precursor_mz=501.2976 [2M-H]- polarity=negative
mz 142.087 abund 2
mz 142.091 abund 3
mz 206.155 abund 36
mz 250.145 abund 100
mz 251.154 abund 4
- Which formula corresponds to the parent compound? C14H21NO3
- Identify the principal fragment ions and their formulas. 250.145 C14H20NO3-, 206.155 C13H20NO-
- Structure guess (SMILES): CC1CCC(C(=O)O)CN1C(=O)C1CC=CCC1
- MS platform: Bruker timsTOF Pro 2
- Energy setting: 40 eV
- CCS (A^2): 225.2
